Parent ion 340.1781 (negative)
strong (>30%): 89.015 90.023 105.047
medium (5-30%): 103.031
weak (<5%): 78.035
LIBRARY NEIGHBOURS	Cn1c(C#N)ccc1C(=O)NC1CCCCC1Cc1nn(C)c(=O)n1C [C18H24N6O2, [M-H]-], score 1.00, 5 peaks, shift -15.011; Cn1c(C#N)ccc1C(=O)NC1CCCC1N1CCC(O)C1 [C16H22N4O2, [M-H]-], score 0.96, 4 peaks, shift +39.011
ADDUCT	[M-H]-
NEUTRAL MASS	341.1852
FORMULA	C18H23N5O2
PRECURSOR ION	C18H22N5O2-
SMILES	CCn1nccc1C1OCCCC1CNC(=O)c1ccc(C#N)n1C
INSTRUMENT	Bruker timsTOF Pro 2
COLLISION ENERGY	60 eV
CCS	184.2
